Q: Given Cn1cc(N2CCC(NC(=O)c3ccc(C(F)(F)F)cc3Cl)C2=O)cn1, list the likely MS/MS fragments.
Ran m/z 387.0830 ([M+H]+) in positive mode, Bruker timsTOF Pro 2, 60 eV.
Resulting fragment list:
mz,intensity,formula
206.983,51,C8H3ClF3O+
178.987,100,C7H3ClF3+
164.083,3,
144.019,5,C7H2N3O+
136.088,2,
136.051,5,
122.071,2,C6H8N3+
110.072,9,C5H8N3+
108.056,8,C5H6N3+
95.061,6,C5H7N2+
Collision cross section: 186.5
